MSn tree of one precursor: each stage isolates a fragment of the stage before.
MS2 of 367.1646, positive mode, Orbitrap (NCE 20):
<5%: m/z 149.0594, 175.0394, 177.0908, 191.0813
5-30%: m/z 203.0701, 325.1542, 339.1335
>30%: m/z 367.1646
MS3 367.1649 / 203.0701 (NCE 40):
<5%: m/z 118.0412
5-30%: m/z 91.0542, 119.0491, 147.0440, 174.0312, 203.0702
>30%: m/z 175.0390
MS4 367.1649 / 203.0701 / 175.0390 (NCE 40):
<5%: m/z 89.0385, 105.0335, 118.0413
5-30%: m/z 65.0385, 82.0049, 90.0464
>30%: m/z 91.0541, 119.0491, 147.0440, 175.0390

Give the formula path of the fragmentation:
C21H23N2O4+, minus C9H12N2O gives C12H11O3+, minus C2H4 gives C10H7O3+
1. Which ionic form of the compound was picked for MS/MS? [M+H]+
2. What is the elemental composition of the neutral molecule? C21H22N2O4
3. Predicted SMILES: CCOc1ccc2oc(C)c(C(=O)Nc3ccc(N(C)C(C)=O)cc3)c2c1
4. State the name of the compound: 5-ETHOXY-2-METHYL-N-[4-(N-METHYLACETAMIDO)PHENYL]-1-BENZOFURAN-3-CARBOXAMIDE
